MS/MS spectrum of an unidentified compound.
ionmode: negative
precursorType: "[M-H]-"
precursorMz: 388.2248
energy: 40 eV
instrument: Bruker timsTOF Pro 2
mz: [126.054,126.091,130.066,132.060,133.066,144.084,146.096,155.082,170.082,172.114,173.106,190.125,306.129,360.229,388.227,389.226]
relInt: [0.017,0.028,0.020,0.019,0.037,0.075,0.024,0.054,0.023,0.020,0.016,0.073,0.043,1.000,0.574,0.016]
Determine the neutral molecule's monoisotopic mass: 389.2315
Annotated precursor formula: C21H30N3O4-
List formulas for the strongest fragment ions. 360.229 C20H30N3O3-, 190.125 C12H16NO-, 155.082 C7H11N2O2-, 144.084 C10H10N-, 133.066 C9H9O-
Give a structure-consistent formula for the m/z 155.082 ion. C7H11N2O2-
NEUTRAL_LOSSES: CO (carbon monoxide) to 360.229
What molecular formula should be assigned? C21H31N3O4
Double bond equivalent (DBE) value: 8
Predicted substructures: carboxylic acid; lactam; tertiary amine; benzene ring; morpholine
Resolved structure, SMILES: CN(CC1OCCN(C)C1c1ccccc1)C1CCCCN(CC(=O)O)C1=O
